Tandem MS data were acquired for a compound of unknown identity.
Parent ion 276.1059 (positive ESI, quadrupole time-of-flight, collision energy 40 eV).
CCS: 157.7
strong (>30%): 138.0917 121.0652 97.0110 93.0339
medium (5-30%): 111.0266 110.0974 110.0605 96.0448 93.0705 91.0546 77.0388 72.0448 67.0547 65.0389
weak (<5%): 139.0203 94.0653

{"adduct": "[M+H-CH3OH]+", "formula": "C16H21NO3S", "smiles": "COC(=O)C1C2CCC(C2)C1NC(=O)CCc1ccsc1"}
